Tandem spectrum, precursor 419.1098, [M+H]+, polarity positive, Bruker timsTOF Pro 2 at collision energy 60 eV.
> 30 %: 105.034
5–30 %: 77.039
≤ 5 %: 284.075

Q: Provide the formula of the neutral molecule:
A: C20H22N2O4S2
Q: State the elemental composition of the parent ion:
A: C20H23N2O4S2+
Q: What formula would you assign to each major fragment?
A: 284.075 C16H14NO2S+; 105.034 C7H5O+; 77.039 C6H5+
Q: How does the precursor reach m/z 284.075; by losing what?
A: C4H9NO2S
Q: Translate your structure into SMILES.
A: O=C(Nc1sc2c(c1C(=O)NC1CCS(=O)(=O)C1)CCCC2)c1ccccc1
